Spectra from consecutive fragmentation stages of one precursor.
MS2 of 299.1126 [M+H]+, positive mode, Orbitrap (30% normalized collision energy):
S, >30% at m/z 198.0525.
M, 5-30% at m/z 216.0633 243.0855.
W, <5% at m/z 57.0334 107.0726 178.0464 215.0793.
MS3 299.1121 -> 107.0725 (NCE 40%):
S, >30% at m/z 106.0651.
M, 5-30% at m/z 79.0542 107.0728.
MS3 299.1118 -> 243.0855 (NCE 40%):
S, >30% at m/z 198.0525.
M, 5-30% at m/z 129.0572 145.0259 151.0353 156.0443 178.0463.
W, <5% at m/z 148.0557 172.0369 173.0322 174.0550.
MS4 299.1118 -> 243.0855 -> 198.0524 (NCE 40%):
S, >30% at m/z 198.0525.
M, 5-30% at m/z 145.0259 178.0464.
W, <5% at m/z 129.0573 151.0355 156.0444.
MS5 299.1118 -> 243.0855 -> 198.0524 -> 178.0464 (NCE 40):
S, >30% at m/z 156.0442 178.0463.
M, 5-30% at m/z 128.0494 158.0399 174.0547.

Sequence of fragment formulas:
C13H14F3N4O+ -(C3H4O)-> C10H10F3N4+ -(H3N3)-> C10H7F3N+ -(FH)-> C10H6F2N+
Formula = C13H13F3N4O
Smiles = C(NC(=O)CC)c1cn(-c2cccc(C(F)(F)F)c2)nn1
